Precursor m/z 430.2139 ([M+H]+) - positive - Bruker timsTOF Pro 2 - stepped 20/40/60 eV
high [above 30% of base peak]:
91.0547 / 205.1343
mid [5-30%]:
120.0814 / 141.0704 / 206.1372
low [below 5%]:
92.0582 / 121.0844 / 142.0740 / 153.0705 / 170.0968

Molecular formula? C26H27N3O3
Structure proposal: CN(C(=O)CNC(=O)Cc1cccc2ccccc12)C1CCN(Cc2ccccc2)C1=O
